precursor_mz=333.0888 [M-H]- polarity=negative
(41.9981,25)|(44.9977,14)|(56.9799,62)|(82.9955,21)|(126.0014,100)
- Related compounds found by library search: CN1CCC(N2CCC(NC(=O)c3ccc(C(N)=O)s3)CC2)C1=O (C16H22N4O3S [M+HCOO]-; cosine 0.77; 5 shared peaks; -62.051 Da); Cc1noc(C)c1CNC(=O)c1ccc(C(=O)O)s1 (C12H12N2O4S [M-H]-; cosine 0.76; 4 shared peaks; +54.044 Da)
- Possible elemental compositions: C12H20ClN4O3P (-0.2 ppm), C14H17F3N2O2S (-0.6 ppm), C17H16F2N2OS (+2.8 ppm), C11H18F4N2O3S (-4.0 ppm); 44 CHNOPSFCl formulas within 5 ppm
- Give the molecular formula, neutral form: C14H17F3N2O2S
- Functional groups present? amide, thiophene, trifluoromethyl
- Inferred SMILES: NC(=O)c1ccc(C(=O)NCC2CCC(C(F)(F)F)CC2)s1
- MS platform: Orbitrap ID-X
- Which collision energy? NCE 60%
